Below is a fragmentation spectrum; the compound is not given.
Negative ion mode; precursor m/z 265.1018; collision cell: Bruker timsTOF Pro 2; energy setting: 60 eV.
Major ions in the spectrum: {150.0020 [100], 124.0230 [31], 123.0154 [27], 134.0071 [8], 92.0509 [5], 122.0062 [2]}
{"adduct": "[M-H]-", "neutral_mass": "266.1089", "precursor_ion": "C13H17N2O2S-", "fragments": "150.0020 C7H4NOS-, 124.0230 C6H6NS-, 123.0154 C6H5NS-", "formula": "C13H18N2O2S", "rdbe": "6", "groups": "amide, thioether, benzene ring", "smiles": "N(C(=O)CNC(C)=O)c1ccccc1SC(C)C"}
